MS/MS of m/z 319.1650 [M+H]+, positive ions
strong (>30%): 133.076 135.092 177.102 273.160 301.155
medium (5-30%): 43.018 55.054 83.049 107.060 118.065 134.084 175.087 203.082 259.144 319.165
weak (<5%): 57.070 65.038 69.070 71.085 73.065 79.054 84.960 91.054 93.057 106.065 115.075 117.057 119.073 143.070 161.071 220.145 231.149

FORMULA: C17H22N2O4
FRAGMENTS: 301.155 C17H21N2O3+; 177.102 C10H13N2O+; 133.076 C8H9N2+
NEUTRAL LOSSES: H2O (water) to 301.155
SMILES: CC(=O)N1CCc2cc(NC(=O)CC(C)(C)CC(=O)O)ccc21
NAME: 5-[(1-acetyl-2,3-dihydro-1H-indol-5-yl)amino]-3,3-dimethyl-5-oxopentanoic acid
INSTRUMENT: Orbitrap ID-X, MSn scans merged into one pseudo-MS2
COLLISION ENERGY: stepped or merged NCE 20/30/40/60
